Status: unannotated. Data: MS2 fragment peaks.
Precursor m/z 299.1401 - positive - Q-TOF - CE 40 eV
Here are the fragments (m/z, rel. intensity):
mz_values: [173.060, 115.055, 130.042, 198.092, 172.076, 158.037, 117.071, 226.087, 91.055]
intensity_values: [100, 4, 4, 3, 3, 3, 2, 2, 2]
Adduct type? [M+H]+
What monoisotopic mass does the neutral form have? 298.1317
Determine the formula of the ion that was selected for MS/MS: C17H19N2O3+
Formula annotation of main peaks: 173.060 C11H9O2+; 130.042 C9H6O+; 115.055 C9H7+
m/z 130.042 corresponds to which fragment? C9H6O+
m/z 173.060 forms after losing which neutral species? C6H10N2O
What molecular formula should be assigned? C17H18N2O3
What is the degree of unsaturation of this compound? 10
Predicted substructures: amide; benzene ring; furan
Structure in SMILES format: CCc1ccc2occ(C(=O)NCc3cnc(CC)o3)c2c1
